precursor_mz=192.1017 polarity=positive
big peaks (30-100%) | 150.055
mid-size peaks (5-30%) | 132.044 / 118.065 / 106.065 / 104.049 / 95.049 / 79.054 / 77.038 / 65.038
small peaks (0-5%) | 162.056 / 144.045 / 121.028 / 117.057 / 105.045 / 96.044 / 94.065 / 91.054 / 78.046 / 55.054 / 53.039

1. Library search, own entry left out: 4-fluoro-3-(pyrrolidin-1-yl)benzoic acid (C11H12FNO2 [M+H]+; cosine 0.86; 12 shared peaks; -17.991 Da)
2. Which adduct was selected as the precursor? [M+H]+
3. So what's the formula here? C11H13NO2
4. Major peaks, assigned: 150.055 C8H8NO2+, 132.044 C8H6NO+, 118.065 C8H8N+, 106.065 C7H8N+, 104.049 C7H6N+, 95.049 C6H7O+, 79.054 C6H7+, 77.038 C6H5+
5. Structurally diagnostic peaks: 77.038 = phenyl
6. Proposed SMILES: C(=O)(O)c1cccc(N2CCCC2)c1
7. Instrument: Orbitrap ID-X
8. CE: NCE 60
